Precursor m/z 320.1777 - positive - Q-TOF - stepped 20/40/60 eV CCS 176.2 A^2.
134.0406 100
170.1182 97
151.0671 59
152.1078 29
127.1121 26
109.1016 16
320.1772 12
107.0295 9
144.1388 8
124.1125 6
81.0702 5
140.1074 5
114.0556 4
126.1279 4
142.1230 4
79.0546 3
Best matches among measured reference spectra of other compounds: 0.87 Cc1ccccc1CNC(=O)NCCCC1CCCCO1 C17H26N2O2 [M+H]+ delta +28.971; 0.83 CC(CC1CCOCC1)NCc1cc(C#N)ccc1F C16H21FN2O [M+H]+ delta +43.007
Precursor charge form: [M+H]+
Which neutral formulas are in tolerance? C10H22FN9S (+0.4 ppm), C17H22FN3O2 (+2.6 ppm), C15H27FNO3P (-2.6 ppm), C17H25N3OS (-4.4 ppm), C15H30NO2PS (-9.6 ppm); 22 CHNOPSFCl formulas within 10 ppm
Candidate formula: C17H22FN3O2
Identify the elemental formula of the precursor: C17H23FN3O2+
Elucidated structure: N#Cc1ccc(F)c(CNC(=O)NCCCC2CCCCO2)c1
Record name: 3-[(5-cyano-2-fluorophenyl)methyl]-1-[3-(oxan-2-yl)propyl]urea
